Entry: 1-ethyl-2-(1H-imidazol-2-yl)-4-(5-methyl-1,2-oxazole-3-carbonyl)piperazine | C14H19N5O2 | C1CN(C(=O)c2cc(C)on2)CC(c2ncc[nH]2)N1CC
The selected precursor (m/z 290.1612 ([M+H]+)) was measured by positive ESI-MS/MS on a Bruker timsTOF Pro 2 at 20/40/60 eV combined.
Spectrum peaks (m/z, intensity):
strong (>30%): 222.1252 [C11H16N3O2+]
medium (5-30%): 97.0768 [C5H9N2+] 111.0925 [C6H11N2+] 112.1002 [C6H12N2+] 179.1063 193.0862 [C9H11N3O2+] 290.1622 [C14H20N5O2+]
weak (<5%): 69.0457 [C3H5N2+] 83.0610 [C4H7N2+] 150.0672 [C7H8N3O+] 164.0825 [C8H10N3O+] 180.1139 [C9H14N3O+]
Ion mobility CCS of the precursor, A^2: 164.3
